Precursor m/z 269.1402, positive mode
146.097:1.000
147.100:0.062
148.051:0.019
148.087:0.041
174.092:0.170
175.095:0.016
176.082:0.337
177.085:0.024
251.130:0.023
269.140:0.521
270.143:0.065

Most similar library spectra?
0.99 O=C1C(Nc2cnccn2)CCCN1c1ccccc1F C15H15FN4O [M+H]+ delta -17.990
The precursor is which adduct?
[M+H]+
Possible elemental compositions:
C12H25FOS2 (-0.6 ppm), C15H16N4O (+1.9 ppm), C11H21FO6 (+2.6 ppm), C8H13FN10 (+7.7 ppm); 17 CHNOPSFCl formulas within 10 ppm
What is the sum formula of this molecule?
C15H16N4O
What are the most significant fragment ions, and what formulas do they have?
176.082 C9H10N3O+; 174.092 C11H12NO+; 148.087 C8H10N3+; 146.097 C10H12N+
Precursor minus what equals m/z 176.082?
C6H7N
Inferred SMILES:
C1(Nc2cnccn2)CCCN(c2ccccc2)C1=O
Instrument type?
Bruker timsTOF Pro 2
Which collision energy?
20 eV
CCS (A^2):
163.4
